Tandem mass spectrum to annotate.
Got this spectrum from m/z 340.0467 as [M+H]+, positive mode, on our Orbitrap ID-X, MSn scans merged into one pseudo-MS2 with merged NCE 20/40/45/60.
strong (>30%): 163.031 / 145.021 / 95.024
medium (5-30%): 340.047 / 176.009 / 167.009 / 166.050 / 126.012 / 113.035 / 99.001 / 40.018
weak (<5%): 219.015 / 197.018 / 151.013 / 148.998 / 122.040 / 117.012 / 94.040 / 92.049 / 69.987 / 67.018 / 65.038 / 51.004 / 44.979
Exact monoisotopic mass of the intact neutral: 339.0402
Precursor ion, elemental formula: C13H9F3N5OS+
Which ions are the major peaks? 145.021 C5H3F2N2O+; 95.024 C4H3N2O+
Which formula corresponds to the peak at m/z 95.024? C4H3N2O+
Loss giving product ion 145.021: C8H6FN3S
What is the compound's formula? C13H8F3N5OS
Ring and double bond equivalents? 11
functional_groups: amide; benzene ring; pyrazole; aryl fluoride
Canonical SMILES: O=C(Nc1nc(-c2ccc(F)cc2)ns1)c1ccn(C(F)F)n1
